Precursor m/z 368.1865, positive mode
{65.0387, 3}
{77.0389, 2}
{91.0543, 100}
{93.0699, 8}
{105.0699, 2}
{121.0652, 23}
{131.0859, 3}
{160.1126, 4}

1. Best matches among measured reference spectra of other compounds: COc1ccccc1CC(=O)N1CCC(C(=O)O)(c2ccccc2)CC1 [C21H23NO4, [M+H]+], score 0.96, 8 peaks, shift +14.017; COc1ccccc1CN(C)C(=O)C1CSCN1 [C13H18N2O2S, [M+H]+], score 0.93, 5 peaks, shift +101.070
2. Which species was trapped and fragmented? [M+H]+
3. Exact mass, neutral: 367.1784
4. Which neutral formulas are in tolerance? C22H25NO4 (+2.4 ppm), C16H27F2NO6 (-3.9 ppm), C13H24F3N7S (+7.1 ppm), C9H25ClF3N9O (-8.3 ppm); 52 CHNOPSFCl formulas within 10 ppm
5. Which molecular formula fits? C22H25NO4
6. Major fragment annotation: 121.0652 C8H9O+, 93.0699 C7H9+, 91.0543 C7H7+
7. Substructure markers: 91.0543 = benzyl/tropylium; 77.0389 = phenyl
8. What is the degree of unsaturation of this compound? 11
9. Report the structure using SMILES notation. COC(=O)C1(c2ccccc2)CCN(C(=O)Cc2ccccc2OC)CC1
10. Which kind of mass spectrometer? Bruker timsTOF Pro 2
11. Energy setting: 60 eV
12. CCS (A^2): 189.8
